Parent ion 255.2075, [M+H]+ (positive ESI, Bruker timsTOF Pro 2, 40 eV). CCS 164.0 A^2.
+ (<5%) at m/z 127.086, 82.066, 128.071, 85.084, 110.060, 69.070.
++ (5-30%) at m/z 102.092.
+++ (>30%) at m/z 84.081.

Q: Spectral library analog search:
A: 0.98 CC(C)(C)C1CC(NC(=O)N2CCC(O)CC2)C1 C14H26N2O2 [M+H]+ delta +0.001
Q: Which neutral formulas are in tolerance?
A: C14H26N2O2 (+3.1 ppm), C7H23FN8O (+9.2 ppm)
Q: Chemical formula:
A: C14H26N2O2
Q: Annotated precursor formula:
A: C14H27N2O2+
Q: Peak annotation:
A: 127.086 C6H11N2O+, 102.092 C5H12NO+, 84.081 C5H10N+
Q: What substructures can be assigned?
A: alcohol, urea, piperidine
Q: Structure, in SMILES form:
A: CC1CCCC(NC(=O)N2CCCC(O)C2)CC1
